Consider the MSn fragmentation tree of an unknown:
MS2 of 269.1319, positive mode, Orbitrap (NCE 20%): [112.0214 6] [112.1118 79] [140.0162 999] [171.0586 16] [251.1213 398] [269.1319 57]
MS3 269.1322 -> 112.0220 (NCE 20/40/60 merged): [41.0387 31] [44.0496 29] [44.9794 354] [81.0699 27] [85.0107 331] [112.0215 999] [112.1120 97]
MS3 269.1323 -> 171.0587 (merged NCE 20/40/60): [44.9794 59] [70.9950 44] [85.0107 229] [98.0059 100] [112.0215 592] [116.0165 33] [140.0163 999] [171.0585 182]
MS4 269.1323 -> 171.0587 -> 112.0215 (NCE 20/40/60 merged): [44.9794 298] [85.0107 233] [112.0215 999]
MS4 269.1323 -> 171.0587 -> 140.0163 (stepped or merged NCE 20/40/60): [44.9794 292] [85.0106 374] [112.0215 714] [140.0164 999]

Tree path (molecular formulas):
C13H21N2O2S+ -(C8H15NO2)-> C5H6NS+
C13H21N2O2S+ -(C6H10O)-> C7H11N2OS+ -(C2H5NO)-> C5H6NS+
C13H21N2O2S+ -(C6H10O)-> C7H11N2OS+ -(CH5N)-> C6H6NOS+
{"adduct": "[M+H]+", "formula": "C13H20N2O2S", "smiles": "CN(CC1(O)CCCC1)C(=O)CCc1cscn1"}
